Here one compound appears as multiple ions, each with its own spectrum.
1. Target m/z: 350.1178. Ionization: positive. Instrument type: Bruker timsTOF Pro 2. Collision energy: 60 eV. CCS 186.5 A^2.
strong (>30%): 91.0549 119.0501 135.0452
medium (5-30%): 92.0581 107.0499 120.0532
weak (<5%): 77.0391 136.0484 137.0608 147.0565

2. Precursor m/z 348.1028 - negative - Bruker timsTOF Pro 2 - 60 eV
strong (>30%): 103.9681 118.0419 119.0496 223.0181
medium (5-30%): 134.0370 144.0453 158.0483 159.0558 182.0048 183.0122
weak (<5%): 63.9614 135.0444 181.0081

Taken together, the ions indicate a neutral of 349.1105 from 350.1178 as [M+H]+, 349.1101 from 348.1028 as [M-H]-.
FORMULA: C16H19N3O4S
FRAGMENTS: from the [M+H]+ precursor, 147.0565 C8H7N2O+; 119.0501 C8H7O+; 107.0499 C7H7O+; 91.0549 C7H7+; 77.0391 C6H5+
SMILES: O=S(=O)(Nc1nnc(CC2CCCC2)o1)c1ccc2c(c1)CCO2
